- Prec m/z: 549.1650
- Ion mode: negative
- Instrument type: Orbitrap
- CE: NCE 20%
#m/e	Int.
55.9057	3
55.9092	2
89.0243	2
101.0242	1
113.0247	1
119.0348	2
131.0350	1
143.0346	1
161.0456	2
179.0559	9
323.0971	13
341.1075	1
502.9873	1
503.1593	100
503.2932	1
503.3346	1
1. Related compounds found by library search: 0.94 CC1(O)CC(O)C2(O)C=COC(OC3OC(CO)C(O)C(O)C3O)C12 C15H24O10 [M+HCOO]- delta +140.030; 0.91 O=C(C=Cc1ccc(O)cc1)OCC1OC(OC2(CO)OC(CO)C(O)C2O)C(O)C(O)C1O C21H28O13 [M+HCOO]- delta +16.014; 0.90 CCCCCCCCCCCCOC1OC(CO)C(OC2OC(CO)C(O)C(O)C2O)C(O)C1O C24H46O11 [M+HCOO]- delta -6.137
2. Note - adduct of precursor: [M+HCOO]-
3. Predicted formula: C18H32O16
4. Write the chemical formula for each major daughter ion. 503.1593 C18H31O16-, 323.0971 C12H19O10-, 179.0559 C6H11O6-
5. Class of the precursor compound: Organic oxygen compounds > Organooxygen compounds > Carbohydrates and carbohydrate conjugates
6. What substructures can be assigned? alcohol, glycoside
7. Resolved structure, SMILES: OCC1OC(OC2C(O)C(CO)OC2(CO)OC2OC(CO)C(O)C(O)C2O)C(O)C(O)C1O
8. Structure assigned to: Melezitose
